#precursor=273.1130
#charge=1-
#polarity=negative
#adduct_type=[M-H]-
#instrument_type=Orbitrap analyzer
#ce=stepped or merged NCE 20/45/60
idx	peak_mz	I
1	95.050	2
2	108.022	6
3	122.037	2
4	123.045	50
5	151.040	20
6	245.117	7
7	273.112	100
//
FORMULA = C16H18O4
CLASS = Carbonyl compounds
SMILES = CC1=C(O)C(=O)C23CC(=O)CCC2C=CC(C)C3C1=O
